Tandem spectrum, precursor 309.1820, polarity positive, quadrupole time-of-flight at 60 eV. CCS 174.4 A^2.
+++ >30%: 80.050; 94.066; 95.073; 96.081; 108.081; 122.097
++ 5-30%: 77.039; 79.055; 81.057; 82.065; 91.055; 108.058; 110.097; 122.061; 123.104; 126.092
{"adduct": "[M+H]+", "formula": "C16H24N2O4", "smiles": "COc1cccc(OCCN2CCCC(O)(CC(N)=O)C2)c1"}
